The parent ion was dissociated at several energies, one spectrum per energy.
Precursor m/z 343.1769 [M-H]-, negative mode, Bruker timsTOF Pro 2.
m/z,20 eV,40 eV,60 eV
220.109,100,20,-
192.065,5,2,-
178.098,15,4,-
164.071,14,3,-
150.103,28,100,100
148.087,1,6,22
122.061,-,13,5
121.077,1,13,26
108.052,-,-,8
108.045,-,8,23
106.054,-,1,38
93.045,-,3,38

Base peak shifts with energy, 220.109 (C11H14N3O2-) first, then 150.103 (C8H12N3-) at the top of the ramp.
FORMULA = C18H24N4O3
SMILES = c1c(C)ccn(CC(C)(O)C(=O)N2CCC(c3c[nH]cn3)CC2)c1=O
